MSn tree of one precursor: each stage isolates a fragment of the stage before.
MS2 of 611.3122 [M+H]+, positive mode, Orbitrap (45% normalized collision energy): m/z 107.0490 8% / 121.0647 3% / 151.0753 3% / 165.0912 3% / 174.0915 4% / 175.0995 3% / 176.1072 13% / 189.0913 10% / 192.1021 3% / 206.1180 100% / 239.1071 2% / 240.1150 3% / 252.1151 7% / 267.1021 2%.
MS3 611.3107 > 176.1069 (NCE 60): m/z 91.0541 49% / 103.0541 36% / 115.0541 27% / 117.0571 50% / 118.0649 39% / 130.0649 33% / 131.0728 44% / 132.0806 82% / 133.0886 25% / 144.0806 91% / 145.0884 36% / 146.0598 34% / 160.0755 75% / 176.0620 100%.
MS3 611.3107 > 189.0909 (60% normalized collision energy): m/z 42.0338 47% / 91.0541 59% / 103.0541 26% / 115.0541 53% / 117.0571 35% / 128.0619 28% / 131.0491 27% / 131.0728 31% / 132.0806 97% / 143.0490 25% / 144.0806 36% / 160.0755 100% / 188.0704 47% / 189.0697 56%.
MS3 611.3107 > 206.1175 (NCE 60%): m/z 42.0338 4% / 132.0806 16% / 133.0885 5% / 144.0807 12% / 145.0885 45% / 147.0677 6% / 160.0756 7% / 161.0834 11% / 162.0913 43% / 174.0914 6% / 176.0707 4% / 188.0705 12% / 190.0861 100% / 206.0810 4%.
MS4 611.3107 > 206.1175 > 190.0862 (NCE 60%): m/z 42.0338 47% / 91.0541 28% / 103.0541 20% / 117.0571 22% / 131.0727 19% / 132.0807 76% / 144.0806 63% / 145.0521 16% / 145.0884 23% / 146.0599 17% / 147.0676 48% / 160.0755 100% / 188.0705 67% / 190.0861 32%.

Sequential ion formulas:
C37H43N2O6+ -(C26H29NO5)-> C11H14NO+
C37H43N2O6+ -(C25H30N2O4)-> C12H13O2+
C37H43N2O6+ -(C25H27NO4)-> C12H16NO2+ -(CH4)-> C11H12NO2+
1. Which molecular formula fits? C37H42N2O6
2. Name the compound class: Isoquinolines and derivatives / Benzylisoquinolines
3. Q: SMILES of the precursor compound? COc1cc2c(cc1OC)C(Cc1ccc(O)c(Oc3cc4c(cc3OC)CCN(C)C4Cc3ccc(O)cc3)c1)N(C)CC2
4. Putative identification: Liensinine
5. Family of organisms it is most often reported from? Nelumbonaceae
